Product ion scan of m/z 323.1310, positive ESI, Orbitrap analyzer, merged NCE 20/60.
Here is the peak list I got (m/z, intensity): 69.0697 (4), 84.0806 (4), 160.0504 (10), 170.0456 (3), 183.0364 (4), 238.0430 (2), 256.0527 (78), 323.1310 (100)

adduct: [M+H]+
neutral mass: 322.1241
precursor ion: C15H17F2N4O2+
fragments: 256.0527 C13H7FN3O2+, 160.0504 C8H6N3O+, 84.0806 C5H10N+, 69.0697 C5H9+
diagnostic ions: 84.0806 = tetrahydropyridinium (piperidine type)
formula: C15H16F2N4O2
rdbe: 9
groups: amide; benzene ring; piperidine
smiles: O=C(c1ncn(-c2ccc(OC(F)F)cc2)n1)N1CCCCC1
